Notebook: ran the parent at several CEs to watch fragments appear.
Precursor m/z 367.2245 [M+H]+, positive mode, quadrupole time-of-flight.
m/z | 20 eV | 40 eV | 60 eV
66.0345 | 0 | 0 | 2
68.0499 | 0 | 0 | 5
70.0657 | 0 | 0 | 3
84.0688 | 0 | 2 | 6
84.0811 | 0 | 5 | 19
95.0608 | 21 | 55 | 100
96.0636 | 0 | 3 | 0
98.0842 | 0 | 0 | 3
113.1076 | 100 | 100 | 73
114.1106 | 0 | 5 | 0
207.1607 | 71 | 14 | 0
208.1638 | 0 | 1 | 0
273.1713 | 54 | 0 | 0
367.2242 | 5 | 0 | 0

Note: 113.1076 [C6H13N2+] is the top peak at low CE, replaced by 95.0608 [C5H7N2+] once the energy is high.
Fragments	273.1713 C15H21N4O+, 207.1607 C11H19N4+, 113.1076 C6H13N2+, 95.0608 C5H7N2+, 84.0811 C5H10N+
Formula	C20H26N6O
Smiles	N1(C(C)c2nc(-c3ccc(C)cc3)no2)CCN(Cc2c[nH]nc2C)CC1
Name	1-[(3-methyl-1H-pyrazol-4-yl)methyl]-4-{1-[3-(4-methylphenyl)-1,2,4-oxadiazol-5-yl]ethyl}piperazine
